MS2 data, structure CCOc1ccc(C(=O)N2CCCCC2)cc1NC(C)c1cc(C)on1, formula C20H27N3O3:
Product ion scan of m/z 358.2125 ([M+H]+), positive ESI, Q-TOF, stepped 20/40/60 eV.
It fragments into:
69.0706 = 0.02
80.0502 = 0.04
108.0449 = 0.11
109.0524 = 0.03
110.0604 = 0.03
112.0761 = 0.10
136.0397 = 0.20
137.0840 = 0.03
162.0554 = 0.11
164.0710 = 0.15
190.0867 = 0.04
218.1057 = 0.04
219.1132 = 0.04
231.1132 = 0.03
245.1290 = 0.04
247.1446 = 0.15
249.1601 = 0.07
273.1243 = 1.00
275.1762 = 0.12
358.2132 = 0.17
CCS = 188.6
